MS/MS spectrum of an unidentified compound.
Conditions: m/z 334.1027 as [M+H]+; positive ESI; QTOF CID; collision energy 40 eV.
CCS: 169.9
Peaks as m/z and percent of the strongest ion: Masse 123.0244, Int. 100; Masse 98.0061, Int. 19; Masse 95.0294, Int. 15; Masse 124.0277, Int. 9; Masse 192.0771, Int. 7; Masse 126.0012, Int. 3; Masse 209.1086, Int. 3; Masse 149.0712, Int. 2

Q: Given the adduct [M+H]+, what is the neutral mass? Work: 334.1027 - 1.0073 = 333.0954 Da.
Of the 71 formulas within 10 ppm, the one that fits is C16H16FN3O2S (+2.1 ppm, RDBE 10).
Assigned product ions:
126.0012 C5H4NOS+, loss of C11H13FN2O
123.0244 C7H4FO+, loss of C9H13N3OS
98.0061 C4H4NS+, loss of C12H13FN2O2
95.0294 C6H4F+, loss of C10H13N3O2S
So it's O=C(Cc1cscn1)N1CCN(C(=O)c2ccc(F)cc2)CC1, which fits C16H16FN3O2S.
